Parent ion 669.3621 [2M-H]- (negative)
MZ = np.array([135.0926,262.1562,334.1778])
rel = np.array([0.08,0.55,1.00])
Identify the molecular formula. C17H25N3O4
Structure, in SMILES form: O=C(O)CCN(C(=O)c1ccn(C2CCCC2)n1)C1CCOCC1
Molecule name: 3-[1-(1-cyclopentyl-1H-pyrazol-3-yl)-N-(oxan-4-yl)formamido]propanoic acid
Which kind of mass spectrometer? Bruker timsTOF Pro 2
Collision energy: 20/40/60 eV combined
Collision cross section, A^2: 260.8
